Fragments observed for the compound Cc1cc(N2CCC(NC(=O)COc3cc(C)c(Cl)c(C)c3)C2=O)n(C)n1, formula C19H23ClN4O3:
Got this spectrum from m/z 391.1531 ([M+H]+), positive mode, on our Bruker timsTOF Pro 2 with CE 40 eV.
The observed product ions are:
193.1090 100 "C9H13N4O+"; 124.0874 51 "C6H10N3+"; 391.1550 16 "C19H24ClN4O3+"; 150.1035 15 "C8H12N3+"; 178.0986 13; 138.0669 7 "C6H8N3O+"; 207.1250 6; 221.1042 6 "C10H13N4O2+"; 136.0877 6 "C7H10N3+"; 236.1278 6; 165.1147 5; 169.0423 4 "C9H10ClO+"
